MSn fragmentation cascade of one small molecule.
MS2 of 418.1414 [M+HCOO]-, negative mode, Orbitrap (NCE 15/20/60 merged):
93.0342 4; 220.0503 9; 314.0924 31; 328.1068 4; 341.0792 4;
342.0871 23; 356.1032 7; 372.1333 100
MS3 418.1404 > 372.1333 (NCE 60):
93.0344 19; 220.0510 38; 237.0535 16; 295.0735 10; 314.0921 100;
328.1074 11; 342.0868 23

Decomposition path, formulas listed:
C23H20N3O5- -(CH2O2)-> C22H18N3O3-
formula	C22H19N3O3
class	Benzene and substituted derivatives / Diphenylethers
smiles	COc1cc2ncnc(Nc3ccc(Oc4ccccc4)cc3)c2cc1OC
